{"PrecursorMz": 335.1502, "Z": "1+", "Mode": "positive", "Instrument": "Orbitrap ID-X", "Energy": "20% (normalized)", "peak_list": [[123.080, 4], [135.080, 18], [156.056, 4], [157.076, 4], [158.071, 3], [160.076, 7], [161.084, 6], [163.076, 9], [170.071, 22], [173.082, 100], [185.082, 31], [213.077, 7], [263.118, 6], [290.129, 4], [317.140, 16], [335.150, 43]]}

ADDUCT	[M+H]+
FORMULA	C19H18N4O2
RDBE	13
SMILES	c1nc2ccccc2nc1C=NNC(=O)COc1cc(C)cc(C)c1
